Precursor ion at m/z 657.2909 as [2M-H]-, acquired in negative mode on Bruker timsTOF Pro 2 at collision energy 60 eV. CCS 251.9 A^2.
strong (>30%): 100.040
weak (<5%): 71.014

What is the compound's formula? C16H19N5O3. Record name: 1-({[6-(3,5-dimethyl-1H-pyrazol-1-yl)pyridin-3-yl]methyl}carbamoyl)azetidine-3-carboxylic acid. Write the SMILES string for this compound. Cc1cc(C)n(-c2ccc(CNC(=O)N3CC(C(=O)O)C3)cn2)n1.
